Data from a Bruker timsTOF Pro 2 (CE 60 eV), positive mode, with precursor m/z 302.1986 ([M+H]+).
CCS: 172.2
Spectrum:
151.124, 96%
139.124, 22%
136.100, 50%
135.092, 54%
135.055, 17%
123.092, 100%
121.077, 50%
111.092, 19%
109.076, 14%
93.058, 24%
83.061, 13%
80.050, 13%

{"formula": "C16H23N5O", "smiles": "CCc1nn(C)c(CC)c1CNC(=O)NCc1ccncc1"}
